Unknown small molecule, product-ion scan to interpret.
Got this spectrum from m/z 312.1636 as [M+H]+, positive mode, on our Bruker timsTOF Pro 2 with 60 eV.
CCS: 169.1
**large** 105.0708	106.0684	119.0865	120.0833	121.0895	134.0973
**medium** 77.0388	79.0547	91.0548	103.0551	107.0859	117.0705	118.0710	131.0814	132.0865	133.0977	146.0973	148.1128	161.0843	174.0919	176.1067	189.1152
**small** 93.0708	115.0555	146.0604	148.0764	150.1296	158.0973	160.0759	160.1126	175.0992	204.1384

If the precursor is [M+H]+, then M = 312.1636 - 1.0073 = 311.1563 Da.
Taking C16H25NO3S from the 23 candidates at 10 ppm (+2.6 ppm error, RDBE 5).
Fragment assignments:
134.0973 C9H12N+, loss of C7H14O3S
121.0895 C8H11N+, loss of C8H15O3S
119.0865 C9H11+, loss of C7H15NO3S
105.0708 C8H9+, loss of C8H17NO3S
91.0548 C7H7+, loss of C9H19NO3S
Final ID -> c1c(C)cc(C)cc1N(CC)C(=O)C(C)S(=O)(=O)C(C)C | C16H25NO3S
